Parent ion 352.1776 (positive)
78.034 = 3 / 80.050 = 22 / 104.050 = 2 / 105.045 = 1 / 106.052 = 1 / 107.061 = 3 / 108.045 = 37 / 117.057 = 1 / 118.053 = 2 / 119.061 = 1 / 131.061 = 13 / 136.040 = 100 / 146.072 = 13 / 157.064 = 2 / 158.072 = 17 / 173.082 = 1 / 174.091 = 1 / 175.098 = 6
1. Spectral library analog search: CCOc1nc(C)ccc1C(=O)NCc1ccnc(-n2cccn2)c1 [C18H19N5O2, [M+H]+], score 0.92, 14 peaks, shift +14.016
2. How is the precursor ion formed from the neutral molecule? [M+H]+
3. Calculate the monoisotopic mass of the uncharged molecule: 351.1695
4. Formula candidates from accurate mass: C19H21N5O2 (+2.3 ppm), C14H22ClN9 (+4.7 ppm), C10H24F3N5O5 (-7.5 ppm), C14H19F2N9 (-8.0 ppm); 40 CHNOPSFCl formulas within 10 ppm
5. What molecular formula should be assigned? C19H21N5O2
6. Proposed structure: CCCOc1nc(C)ccc1C(=O)NCc1ccnc(-n2cccn2)c1
7. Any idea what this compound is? 6-methyl-2-propoxy-N-{[2-(1H-pyrazol-1-yl)pyridin-4-yl]methyl}pyridine-3-carboxamide
8. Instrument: Bruker timsTOF Pro 2
9. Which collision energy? 60 eV
10. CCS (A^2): 189.6
